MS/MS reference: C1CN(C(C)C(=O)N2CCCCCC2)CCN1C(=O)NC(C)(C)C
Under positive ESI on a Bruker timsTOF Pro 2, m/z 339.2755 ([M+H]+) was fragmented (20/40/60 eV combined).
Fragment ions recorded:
Abundant [30-100%] at m/z 113.108 [C6H13N2+] / 240.208 [C13H26N3O+].
Less abundant [5-30%] at m/z 84.082 [C5H10N+] / 212.177 [C11H22N3O+] / 339.277 [C18H35N4O2+].
CCS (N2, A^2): 192.6
